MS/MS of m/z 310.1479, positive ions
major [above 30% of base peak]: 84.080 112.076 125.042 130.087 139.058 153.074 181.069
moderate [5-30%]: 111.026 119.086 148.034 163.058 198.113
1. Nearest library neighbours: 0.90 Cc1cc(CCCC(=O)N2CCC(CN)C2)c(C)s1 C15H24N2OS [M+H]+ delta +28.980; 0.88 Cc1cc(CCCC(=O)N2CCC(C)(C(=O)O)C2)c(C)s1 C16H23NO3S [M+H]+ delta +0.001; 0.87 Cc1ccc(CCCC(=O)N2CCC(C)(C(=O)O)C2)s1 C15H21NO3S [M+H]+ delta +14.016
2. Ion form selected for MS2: [M+H]+
3. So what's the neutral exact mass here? 309.1399
4. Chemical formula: C16H23NO3S
5. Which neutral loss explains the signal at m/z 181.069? C6H11NO2
6. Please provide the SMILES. Cc1cc(CCCC(=O)N2CCCC(C(=O)O)C2)c(C)s1
7. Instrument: Bruker timsTOF Pro 2
8. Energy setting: 40 eV
9. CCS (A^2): 168.8
